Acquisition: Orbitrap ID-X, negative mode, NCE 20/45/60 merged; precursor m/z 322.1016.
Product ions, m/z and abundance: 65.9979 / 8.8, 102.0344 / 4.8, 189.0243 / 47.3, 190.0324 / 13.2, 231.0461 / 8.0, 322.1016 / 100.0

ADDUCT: [M-H]-
FORMULA: C18H17N3OS
GROUPS: ketone, benzene ring, thiazole
SMILES: Cc1ccc(C(=O)c2sc(NCc3ccccc3)nc2N)cc1
